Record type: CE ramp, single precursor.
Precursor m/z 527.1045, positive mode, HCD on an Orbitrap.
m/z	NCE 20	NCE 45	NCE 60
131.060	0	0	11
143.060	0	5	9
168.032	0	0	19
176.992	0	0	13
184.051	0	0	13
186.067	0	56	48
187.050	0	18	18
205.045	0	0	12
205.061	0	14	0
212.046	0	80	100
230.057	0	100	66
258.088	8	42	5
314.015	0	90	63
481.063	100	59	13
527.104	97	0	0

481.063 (C22H12ClF2N6O3+) dominates at low energy and 212.046 (C11H6N3O2+) at high energy.
{"adduct": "[M+H]+", "fragments": "481.063 C22H12ClF2N6O3+, 212.046 C11H6N3O2+, 186.067 C10H8N3O+, 184.051 C10H6N3O+", "formula": "C24H17ClF2N6O4", "smiles": "C(C)OC(=O)c1cnn(-c2ccccc2)c1NC(=O)c1cc2nc(-c3ccco3)cc(C(F)(F)Cl)n2n1", "name": "Mycro3"}
